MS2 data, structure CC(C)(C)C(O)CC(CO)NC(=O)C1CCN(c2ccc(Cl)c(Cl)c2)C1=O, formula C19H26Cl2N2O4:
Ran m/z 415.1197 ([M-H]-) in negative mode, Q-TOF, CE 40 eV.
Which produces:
183.9745 = 0.10 | 186.1124 = 0.15 | 199.9995 = 0.17 | 200.0051 = 0.09 | 227.9985 = 1.00
